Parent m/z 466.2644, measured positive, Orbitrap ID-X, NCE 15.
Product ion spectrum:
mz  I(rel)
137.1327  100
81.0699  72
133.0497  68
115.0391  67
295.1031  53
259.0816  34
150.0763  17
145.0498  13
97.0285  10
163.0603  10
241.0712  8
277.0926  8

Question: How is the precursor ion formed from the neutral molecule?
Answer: [M+NH4]+
Question: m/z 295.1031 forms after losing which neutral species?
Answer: C10H21NO
Question: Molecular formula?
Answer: C21H36O10
Question: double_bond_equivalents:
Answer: 4
Question: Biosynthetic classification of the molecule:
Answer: Terpenoids; Monoterpenoids
Question: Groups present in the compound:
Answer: alcohol, glycoside, prenyl
Question: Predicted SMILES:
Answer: CC(C)=CCCC(C)=CCOC1OC(COC2OCC(O)(CO)C2O)C(O)C(O)C1O
Question: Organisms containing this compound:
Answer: Hypoxis obtusa, Hypoxis acuminata
